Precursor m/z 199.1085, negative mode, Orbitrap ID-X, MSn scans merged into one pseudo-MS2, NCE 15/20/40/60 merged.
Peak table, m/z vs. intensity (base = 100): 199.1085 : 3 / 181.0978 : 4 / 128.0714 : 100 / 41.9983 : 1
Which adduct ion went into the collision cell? [M-H]-. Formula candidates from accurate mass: C9H16N2O3 (-1.6 ppm). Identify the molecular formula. C9H16N2O3. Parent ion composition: C9H15N2O3-. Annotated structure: CCNC(=O)NC1(C(=O)O)CCCC1. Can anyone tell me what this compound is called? 1-[(ethylcarbamoyl)amino]cyclopentane-1-carboxylic acid.
